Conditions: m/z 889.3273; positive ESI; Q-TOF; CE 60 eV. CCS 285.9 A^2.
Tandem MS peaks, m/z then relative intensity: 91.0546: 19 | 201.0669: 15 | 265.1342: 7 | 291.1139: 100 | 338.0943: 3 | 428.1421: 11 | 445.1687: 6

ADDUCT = [2M+H]+
FORMULA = C25H21FN4O3
FRAGMENTS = 91.0546 C7H7+
SMILES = COc1cccc(-c2nn(Cc3ccccc3)cc2C(=O)Nc2ccc(F)c(C(N)=O)c2)c1
NAME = 1-benzyl-N-(3-carbamoyl-4-fluorophenyl)-3-(3-methoxyphenyl)-1H-pyrazole-4-carboxamide
